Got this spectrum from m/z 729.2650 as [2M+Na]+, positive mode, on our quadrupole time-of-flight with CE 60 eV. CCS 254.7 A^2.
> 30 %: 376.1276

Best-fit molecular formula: C19H19N3O4
MS2 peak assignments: 376.1276 C19H19N3NaO4+
